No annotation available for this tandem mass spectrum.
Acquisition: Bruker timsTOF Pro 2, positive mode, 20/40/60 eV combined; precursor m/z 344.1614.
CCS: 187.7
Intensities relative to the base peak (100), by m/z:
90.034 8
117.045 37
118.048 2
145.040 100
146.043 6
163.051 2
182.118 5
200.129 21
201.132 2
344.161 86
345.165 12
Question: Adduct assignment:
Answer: [M+H]+
Question: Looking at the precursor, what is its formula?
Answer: C18H22N3O4+
Question: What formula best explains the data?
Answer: C18H21N3O4
Question: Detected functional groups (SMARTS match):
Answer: carboxylic acid; amide; pyridine; piperidine
Question: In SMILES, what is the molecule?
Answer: C(=O)(c1cc2cccnc2[nH]1)N1CCC(C2OCCC2C(=O)O)CC1
